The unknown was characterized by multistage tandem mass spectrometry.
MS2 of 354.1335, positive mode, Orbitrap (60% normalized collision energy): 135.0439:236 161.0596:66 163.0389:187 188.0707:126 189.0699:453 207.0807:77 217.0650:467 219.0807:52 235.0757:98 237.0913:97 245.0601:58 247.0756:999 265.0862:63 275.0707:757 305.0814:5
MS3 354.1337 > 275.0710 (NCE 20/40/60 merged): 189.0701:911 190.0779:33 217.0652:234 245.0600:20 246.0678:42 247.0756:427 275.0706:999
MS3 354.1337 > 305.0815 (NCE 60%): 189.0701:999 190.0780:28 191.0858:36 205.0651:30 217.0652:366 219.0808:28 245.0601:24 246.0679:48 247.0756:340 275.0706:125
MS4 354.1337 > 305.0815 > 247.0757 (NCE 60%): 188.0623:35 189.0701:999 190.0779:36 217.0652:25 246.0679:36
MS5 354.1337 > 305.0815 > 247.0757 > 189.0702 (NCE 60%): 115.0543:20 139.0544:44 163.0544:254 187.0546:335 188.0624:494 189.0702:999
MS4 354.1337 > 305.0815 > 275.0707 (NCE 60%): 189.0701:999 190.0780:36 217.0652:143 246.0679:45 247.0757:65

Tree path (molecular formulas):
C20H20NO5+ -(C2H9NO2)-> C18H11O3+
C20H20NO5+ -(CH7NO)-> C19H13O4+ -(C2H2O2)-> C17H11O2+ -(C2H2O2)-> C15H9+
C20H20NO5+ -(CH7NO)-> C19H13O4+ -(CH2O)-> C18H11O3+
Adduct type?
[M+H]+
Q: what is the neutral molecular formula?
C20H19NO5
Compound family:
Hexahydrobenzophenanthridine alkaloids
Report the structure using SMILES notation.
O1COc2c1ccc1c2CN(C)C2c3cc4c(cc3CC(O)C12)OCO4
Name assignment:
Chelidonine
